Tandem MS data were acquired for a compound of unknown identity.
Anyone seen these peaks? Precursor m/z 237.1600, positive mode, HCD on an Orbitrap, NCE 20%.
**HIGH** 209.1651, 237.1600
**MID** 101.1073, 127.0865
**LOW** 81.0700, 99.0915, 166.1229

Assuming [M+H-H2O]+, subtracting the adduct gives 237.1600 + 17.0033 = 254.1633 Da for the neutral.
Against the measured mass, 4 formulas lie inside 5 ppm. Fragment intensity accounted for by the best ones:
C13H22N2O3 +1.0 ppm, 100%
C10H23FN2O4 -3.5 ppm, 34%
C8H23ClN6O +4.3 ppm, 34%
Selected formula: C13H22N2O3 (error +1.0 ppm, RDBE 4).
Assign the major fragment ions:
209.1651 C12H21N2O+, loss of carbon monoxide (CO)
166.1229 C10H16NO+, loss of C3H5NO
127.0865 C6H11N2O+, loss of C7H10O
101.1073 C5H13N2+, loss of C8H8O2
Each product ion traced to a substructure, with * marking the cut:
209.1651 *C1(CC(=O)N2CCN(C)CC2)CCCC1
127.0865 *C(=O)N1CCN(C)CC1
101.1073 *N1CCN(C)CC1
Result: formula C13H22N2O3, SMILES CN1CCN(C(=O)CC2(C(=O)O)CCCC2)CC1
